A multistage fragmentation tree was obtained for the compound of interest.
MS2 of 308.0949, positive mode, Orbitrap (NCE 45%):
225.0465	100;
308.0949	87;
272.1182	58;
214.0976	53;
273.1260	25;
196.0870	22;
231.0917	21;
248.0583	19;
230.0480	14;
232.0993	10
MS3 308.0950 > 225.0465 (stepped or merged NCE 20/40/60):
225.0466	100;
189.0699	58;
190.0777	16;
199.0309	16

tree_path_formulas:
C18H15ClN3+ -(C3H5N3)-> C15H10Cl+
- What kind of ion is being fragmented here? [M+H]+
- What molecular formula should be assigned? C18H14ClN3
- Structure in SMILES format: Cc1nnc2n1-c1ccccc1C(c1ccc(Cl)cc1)=CC2
